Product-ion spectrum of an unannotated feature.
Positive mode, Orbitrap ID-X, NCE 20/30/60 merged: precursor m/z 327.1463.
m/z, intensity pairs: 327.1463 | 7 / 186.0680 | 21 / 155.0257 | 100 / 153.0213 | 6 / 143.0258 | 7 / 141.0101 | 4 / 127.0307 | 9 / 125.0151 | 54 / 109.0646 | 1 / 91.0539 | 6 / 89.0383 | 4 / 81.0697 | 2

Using [M+H]+, the arithmetic 327.1463 - 1.0073 gives 326.1390 Da for M.
The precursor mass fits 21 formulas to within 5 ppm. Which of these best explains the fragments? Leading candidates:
C10H24ClN6O2P +1.0 ppm, 19%
C10H18N10OS +1.4 ppm, 68%
C15H23N2O4P -1.6 ppm, 100%
C16H23ClN2O3 -2.1 ppm, 100%
C9H20ClFN8O2 +2.6 ppm, 19%
Tied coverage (C16H23ClN2O3 / C15H23N2O4P). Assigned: C16H23ClN2O3 | -2.1 ppm | RDBE 6
Sub-formulas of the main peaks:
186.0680 C9H13ClNO+, loss of C7H11NO2
155.0257 C8H8ClO+, loss of C8H16N2O2
143.0258 C7H8ClO+, loss of C9H16N2O2
127.0307 C7H8Cl+, loss of C9H16N2O3
125.0151 C7H6Cl+, loss of C9H18N2O3; chlorobenzyl
Explained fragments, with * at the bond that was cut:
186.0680 *N(C)Cc1cc(Cl)ccc1OC
155.0257 *Cc1cc(Cl)ccc1OC
143.0258 *c1cc(Cl)ccc1OC
127.0307 *Cc1cc(Cl)ccc1*
Compound: c1c(Cl)ccc(OC)c1CN(C)C(=O)NC1CCCOCC1; Formula: C16H23ClN2O3
